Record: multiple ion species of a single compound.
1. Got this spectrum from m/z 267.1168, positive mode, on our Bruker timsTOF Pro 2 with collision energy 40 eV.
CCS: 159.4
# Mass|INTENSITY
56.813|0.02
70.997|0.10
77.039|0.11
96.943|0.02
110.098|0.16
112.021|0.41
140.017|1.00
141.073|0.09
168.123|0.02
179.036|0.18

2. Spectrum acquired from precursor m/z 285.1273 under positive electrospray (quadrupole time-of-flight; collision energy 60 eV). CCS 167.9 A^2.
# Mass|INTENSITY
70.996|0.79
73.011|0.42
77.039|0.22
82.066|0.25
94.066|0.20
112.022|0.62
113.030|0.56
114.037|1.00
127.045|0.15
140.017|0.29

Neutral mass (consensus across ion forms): 284.1201 from 267.1168 as [M+H-H2O]+, 284.1200 from 285.1273 as [M+H]+
1. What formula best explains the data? C13H20N2O3S
2. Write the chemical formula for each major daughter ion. from the [M+H-H2O]+ precursor, 140.017 C6H6NOS+, 112.021 C5H6NS+, 110.098 C7H12N+, 77.039 C6H5+
3. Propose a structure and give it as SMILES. Cc1nc(C)c(C(=O)N(C)CC2(O)CCOCC2)s1
